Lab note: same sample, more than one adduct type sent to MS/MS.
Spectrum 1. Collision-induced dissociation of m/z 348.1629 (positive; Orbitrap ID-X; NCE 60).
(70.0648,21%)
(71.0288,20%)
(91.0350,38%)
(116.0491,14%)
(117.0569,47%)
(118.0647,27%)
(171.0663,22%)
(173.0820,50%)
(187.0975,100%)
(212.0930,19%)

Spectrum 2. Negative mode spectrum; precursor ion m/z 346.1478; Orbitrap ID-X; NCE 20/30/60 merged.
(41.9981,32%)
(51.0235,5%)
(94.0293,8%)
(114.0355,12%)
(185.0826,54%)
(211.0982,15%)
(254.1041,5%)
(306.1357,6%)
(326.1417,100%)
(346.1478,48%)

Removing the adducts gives 347.1556 from 348.1629 as [M+H]+; 347.1551 from 346.1478 as [M-H]-.
1. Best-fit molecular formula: C17H19F2N5O
2. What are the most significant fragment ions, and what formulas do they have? from the [M-H]- precursor, 326.1417 C17H17FN5O-, 211.0982 C12H11N4-, 185.0826 C10H9N4-, 114.0355 C5H5FNO-, 41.9981 CNO-
3. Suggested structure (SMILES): C=CCC(F)(F)C(=O)N1CCN(c2cc(-c3cccnc3)[nH]n2)CC1
